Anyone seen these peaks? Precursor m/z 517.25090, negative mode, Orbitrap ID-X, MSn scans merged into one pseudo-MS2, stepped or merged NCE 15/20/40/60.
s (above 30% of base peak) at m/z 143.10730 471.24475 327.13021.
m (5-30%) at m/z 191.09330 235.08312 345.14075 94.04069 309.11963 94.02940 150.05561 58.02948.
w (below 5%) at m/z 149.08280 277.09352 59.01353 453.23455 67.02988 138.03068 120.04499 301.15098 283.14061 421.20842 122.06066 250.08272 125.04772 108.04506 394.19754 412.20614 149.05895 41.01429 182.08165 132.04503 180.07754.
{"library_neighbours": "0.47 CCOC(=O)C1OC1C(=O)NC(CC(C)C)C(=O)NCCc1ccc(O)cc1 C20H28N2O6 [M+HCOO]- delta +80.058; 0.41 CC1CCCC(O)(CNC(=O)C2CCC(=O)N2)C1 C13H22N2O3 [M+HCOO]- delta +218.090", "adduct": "[M+HCOO]-", "formula": "C21H36N4O8", "precursor_ion": "C22H37N4O10-", "diagnostic_ions": "143.10730 = fatty acyl carboxylate 8:0; 59.01353 = acetate or sugar cross-ring ion", "class": "Lipids and lipid-like molecules > Fatty Acyls > Fatty acid esters", "name": "Laninamivir octanoate", "smiles": "CCCCCCCC(=O)OCC(O)C(OC)C1OC(C(=O)O)=CC(N=C(N)N)C1NC(C)=O"}
